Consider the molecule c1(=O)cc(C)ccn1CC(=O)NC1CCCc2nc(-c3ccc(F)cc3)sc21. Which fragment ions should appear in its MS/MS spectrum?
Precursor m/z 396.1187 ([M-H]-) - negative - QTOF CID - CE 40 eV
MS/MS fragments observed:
70.9956 <0.02>
92.0510 <0.16>
95.0503 <0.03>
108.0467 <1.00>
122.0613 <0.85>
165.0674 <0.06>
166.0333 <0.03>
218.0441 <0.34>
245.0536 <0.06>
245.0610 <0.02>
287.0667 <0.06>
Ion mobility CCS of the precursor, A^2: 200.1
